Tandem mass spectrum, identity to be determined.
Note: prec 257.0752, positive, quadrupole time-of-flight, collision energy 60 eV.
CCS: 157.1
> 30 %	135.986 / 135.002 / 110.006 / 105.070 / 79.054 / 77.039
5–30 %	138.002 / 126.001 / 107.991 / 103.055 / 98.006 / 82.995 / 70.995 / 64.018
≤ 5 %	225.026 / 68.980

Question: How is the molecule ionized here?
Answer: [M+H]+
Question: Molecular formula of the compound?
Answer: C14H12N2OS
Question: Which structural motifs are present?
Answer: benzene ring, thiophene, pyrimidine
Question: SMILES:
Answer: Cc1cccc(Cc2nc3ccsc3c(=O)[nH]2)c1
